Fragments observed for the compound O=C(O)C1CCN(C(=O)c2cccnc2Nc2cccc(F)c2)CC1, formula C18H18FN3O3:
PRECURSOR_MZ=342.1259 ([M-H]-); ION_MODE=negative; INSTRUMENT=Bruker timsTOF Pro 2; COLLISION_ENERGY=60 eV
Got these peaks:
Low: 89.0253 / 117.0455 [C7H5N2-] / 148.0461 / 160.0563 | Mid: 93.0459 [C5H5N2-] / 110.0404 [C6H5FN-] / 165.0447 [C11H5N2-] / 167.0610 [C11H7N2-] / 213.0429 / 213.0508 | High: 185.0516 [C11H6FN2-] / 187.0677 [C11H8FN2-]
CCS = 199.1
